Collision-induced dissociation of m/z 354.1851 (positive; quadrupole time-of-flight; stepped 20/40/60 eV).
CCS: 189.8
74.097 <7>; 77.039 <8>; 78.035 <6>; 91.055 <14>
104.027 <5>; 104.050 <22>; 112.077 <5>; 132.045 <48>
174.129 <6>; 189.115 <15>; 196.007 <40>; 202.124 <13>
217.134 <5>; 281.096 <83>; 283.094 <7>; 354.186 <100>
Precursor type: [M+H]+. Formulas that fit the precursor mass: C17H27N3O3S (+1.4 ppm), C16H29ClFNO4 (+2.6 ppm), C10H24FN9O2S (+5.8 ppm); 42 CHNOPSFCl formulas within 10 ppm. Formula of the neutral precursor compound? C17H27N3O3S. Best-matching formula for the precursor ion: C17H28N3O3S+. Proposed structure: CCN(CC)S(=O)(=O)NCc1ccc(C(=O)N2CCCCC2)cc1.
